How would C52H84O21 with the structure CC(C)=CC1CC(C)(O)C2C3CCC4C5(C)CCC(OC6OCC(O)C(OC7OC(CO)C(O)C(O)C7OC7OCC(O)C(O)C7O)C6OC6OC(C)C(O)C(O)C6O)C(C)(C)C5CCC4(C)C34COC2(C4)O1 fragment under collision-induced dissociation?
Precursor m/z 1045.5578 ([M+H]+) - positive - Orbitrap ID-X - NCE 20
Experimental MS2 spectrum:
#1 mz=455.3514 int=100
#2 mz=437.3408 int=27
#3 mz=391.2836 int=15
#4 mz=315.2318 int=9
#5 mz=309.1177 int=10
#6 mz=279.1076 int=48
#7 mz=247.1688 int=13
#8 mz=243.0862 int=20
#9 mz=225.0757 int=25
#10 mz=147.0648 int=24
#11 mz=129.0543 int=38
#12 mz=123.1165 int=46
#13 mz=115.0387 int=26
#14 mz=111.0438 int=26
#15 mz=97.0281 int=23
#16 mz=85.0281 int=26
